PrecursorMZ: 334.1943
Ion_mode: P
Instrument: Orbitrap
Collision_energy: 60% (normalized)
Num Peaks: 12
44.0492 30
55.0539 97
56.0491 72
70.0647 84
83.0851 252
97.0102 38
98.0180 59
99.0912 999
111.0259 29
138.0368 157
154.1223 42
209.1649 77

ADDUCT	[M+H]+
CANDIDATE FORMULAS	C18H27N3OS (-1.4 ppm), C20H28ClNO (+3.2 ppm), C10H26ClF2N7O (+4.4 ppm); 14 CHNOPSFCl formulas within 5 ppm
FORMULA	C18H27N3OS
RDBE	7
GROUPS	amide, tertiary amine, piperazine, thiazole
SMILES	O=C(CC1CCCC1)N1CCN(Cc2nc(C3CC3)cs2)CC1
